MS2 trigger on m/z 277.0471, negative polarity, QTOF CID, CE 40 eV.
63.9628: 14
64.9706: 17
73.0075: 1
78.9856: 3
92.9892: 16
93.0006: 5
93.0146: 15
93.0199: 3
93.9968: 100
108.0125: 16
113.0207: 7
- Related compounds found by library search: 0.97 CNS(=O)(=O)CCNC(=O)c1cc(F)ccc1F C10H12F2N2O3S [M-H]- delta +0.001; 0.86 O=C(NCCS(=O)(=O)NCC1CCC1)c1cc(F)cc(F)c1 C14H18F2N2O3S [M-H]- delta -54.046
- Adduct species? [M-H]-
- Which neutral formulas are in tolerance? C10H10ClF3N4 (-0.8 ppm), C10H12F2N2O3S (+2.5 ppm), C21H7F (+4.3 ppm), C11H19O2PS2 (-7.3 ppm); 53 CHNOPSFCl formulas within 10 ppm
- Formula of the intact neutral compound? C10H12F2N2O3S
- Tentative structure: CNS(=O)(=O)CCNC(=O)c1ccc(F)cc1F
